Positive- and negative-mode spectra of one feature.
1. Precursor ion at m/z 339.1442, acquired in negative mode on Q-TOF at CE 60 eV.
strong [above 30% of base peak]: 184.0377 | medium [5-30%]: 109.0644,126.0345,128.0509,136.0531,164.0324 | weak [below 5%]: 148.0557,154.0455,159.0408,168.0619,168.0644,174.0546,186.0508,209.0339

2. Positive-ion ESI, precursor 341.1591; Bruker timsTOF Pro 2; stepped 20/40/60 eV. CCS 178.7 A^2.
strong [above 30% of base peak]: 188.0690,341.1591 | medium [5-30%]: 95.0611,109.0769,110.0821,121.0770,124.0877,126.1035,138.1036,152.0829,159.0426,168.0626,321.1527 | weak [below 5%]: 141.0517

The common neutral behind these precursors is 340.1515 from 339.1442 as [M-H]-; 340.1518 from 341.1591 as [M+H]+.
{"formula": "C16H19F3N4O", "fragments": "from the [M-H]- precursor, 184.0377 C9H5F3N-; 154.0455 C8H6F2N-; 136.0531 C6H6N3O-; 128.0509 C9H6N-; 126.0345 C9H4N-", "smiles": "c1(NCC(=O)Nc2c(C)nn(C)c2C)cc(C(F)(F)F)ccc1C"}
